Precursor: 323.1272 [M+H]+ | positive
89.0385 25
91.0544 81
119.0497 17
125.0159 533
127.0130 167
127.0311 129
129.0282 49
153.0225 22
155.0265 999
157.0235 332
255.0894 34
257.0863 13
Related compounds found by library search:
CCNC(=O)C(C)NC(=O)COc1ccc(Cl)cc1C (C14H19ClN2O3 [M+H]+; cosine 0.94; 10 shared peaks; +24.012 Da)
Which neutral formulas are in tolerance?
C15H19ClN4O2 (+0.8 ppm), C9H20F2N2O8 (+3.6 ppm), C11H17F3N6S (+3.6 ppm), C12H22F4O3S (-8.2 ppm), C8H13F3N10O (-8.3 ppm); 60 CHNOPSFCl formulas within 10 ppm
Formula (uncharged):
C15H19ClN4O2
Parent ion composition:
C15H20ClN4O2+
Which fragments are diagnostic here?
125.0159 = chlorobenzyl; 91.0544 = benzyl/tropylium
SMILES:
COc1ccc(Cl)cc1CNC(=O)NC(C)Cn1ccnc1
MS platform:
Bruker timsTOF Pro 2
Energy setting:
40 eV
Collision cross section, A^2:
165.9
